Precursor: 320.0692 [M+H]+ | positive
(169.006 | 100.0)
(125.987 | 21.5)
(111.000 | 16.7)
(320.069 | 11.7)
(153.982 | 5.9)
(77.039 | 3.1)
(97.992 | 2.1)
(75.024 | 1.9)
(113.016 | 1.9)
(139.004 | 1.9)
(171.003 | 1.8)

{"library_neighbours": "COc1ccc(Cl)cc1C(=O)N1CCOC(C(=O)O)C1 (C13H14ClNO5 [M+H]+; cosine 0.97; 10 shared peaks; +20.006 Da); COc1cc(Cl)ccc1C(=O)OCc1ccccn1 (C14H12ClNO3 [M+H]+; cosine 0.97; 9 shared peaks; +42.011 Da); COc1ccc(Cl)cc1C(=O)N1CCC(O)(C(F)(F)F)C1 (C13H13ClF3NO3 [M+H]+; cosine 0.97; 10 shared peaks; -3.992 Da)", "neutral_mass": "319.0611", "formula": "C16H14ClNO4", "precursor_ion": "C16H15ClNO4+", "groups": "ester; amide; methoxy; benzene ring; aryl chloride", "smiles": "COC(=O)c1ccc(NC(=O)c2cc(Cl)ccc2OC)cc1", "instrument": "Bruker timsTOF Pro 2", "collision_energy": "20/40/60 eV combined", "ccs": "177.3"}
